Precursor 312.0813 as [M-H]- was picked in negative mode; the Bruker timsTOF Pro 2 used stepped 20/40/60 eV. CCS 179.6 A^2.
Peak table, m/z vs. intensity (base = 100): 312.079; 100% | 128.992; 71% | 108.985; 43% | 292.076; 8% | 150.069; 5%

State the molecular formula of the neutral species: C15H17ClFNO3
Annotation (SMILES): O=C(O)CCC1CCCCN1C(=O)c1ccc(Cl)cc1F
